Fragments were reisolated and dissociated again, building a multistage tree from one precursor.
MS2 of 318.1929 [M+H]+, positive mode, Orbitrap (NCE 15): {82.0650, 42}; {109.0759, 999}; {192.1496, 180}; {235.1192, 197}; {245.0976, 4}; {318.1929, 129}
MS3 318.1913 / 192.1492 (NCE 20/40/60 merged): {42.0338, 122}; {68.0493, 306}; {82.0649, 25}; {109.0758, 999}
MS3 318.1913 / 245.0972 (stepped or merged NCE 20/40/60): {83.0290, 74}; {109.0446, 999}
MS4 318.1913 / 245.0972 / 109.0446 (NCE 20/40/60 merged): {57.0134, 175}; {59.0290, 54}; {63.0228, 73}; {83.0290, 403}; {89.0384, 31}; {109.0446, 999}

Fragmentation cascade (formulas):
C16H24N5O2+, minus C5H6N2O2 gives C11H18N3+
formula	C16H23N5O2
smiles	COc1cnc(OC2CCN(Cc3cn(C)nc3C)CC2)nc1
